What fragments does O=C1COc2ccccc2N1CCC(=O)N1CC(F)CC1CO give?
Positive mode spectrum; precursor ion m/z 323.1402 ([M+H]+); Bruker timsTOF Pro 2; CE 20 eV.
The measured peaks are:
               M/Z relative abundance         assignment
========================================================
          134.0609                  2          C5H9FNO2+
          156.0826                 20          C8H11FNO+
          162.0557                 22
          174.0932                  8         C8H13FNO2+
          204.0662                100
          305.1303                 10       C16H18FN2O3+
          323.1407                 13       C16H20FN2O4+
Collision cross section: 172.4
